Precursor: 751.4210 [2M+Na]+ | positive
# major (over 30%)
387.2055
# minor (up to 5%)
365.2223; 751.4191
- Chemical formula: C23H28N2O2
- Which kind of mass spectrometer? Bruker timsTOF Pro 2
- Collision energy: 20 eV
- Collision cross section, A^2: 276.4
